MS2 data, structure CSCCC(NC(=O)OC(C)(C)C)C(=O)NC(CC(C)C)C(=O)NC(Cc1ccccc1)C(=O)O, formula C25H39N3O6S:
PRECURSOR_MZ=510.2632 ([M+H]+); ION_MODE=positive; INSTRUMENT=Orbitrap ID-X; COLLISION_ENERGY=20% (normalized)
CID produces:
large: 86.0963 166.0862 217.1369 245.1318
medium: 120.0806 261.1267 279.1705 289.1219 410.2106
small: 104.0528 172.1155 176.0376
